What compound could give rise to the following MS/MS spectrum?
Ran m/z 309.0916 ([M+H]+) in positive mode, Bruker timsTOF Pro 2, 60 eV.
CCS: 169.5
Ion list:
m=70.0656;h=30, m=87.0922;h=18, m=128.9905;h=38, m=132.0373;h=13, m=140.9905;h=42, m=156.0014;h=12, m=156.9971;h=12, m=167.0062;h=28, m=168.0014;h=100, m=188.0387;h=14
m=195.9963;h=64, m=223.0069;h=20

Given [M+H]+, one obtains M = 309.0916 - 1.0073 = 308.0843 Da.
Of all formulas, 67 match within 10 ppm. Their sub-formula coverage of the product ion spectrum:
C14H14ClFN4O +1.0 ppm, 100%
C13H14FN4O2P +1.6 ppm, 97%
C10H15F2N4O3P -2.1 ppm, 78%
C10H16N2O9 -4.1 ppm, 85%
C7H11ClF2N10 +6.0 ppm, 78%
Scoring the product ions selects C14H14ClFN4O (mass error +1.0 ppm, RDBE 9).
Main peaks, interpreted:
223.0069 C10H5ClFN2O+, loss of C4H10N2
128.9905 C6H3ClF+, loss of C8H12N4O
87.0922 C4H11N2+, loss of C10H4ClFN2O
70.0656 C4H8N+, loss of C10H7ClFN3O; pyrrolinium (proline/pyrrolidine immonium)
Possible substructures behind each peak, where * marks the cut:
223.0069 *C(=O)c1c[nH]nc1-c1ccc(F)c(Cl)c1
128.9905 *c1ccc(F)c(Cl)c1
87.0922 *N1CCC(N)C1
These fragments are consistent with 1-[3-(3-chloro-4-fluorophenyl)-1H-pyrazole-4-carbonyl]pyrrolidin-3-amine, C14H14ClFN4O (C1C(N)CCN1C(=O)c1c[nH]nc1-c1ccc(F)c(Cl)c1).
Mirror-image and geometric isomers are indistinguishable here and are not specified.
